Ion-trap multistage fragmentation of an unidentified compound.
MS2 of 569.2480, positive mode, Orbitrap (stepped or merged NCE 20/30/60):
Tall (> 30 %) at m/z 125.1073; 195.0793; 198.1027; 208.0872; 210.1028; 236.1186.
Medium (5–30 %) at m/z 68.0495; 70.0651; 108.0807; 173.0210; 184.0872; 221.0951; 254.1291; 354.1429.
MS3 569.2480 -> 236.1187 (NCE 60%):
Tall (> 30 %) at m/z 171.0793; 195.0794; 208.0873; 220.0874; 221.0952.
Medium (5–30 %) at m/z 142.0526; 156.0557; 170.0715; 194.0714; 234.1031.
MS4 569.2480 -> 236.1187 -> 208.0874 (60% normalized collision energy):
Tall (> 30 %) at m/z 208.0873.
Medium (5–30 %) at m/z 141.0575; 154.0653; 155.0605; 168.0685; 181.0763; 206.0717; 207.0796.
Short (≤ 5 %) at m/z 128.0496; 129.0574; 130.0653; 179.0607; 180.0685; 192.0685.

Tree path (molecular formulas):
C29H32F3N6O3+ -(C14H18F3N3O3)-> C15H14N3+ -(C2H4)-> C13H10N3+
- Precursor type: [M+H]+
- What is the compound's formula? C29H31F3N6O3
- Best-matching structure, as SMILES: O=C(NCC(=O)N1CCC(NC2CCC(O)(c3ccc(-c4ncccn4)cn3)CC2)C1)c1cccc(C(F)(F)F)c1
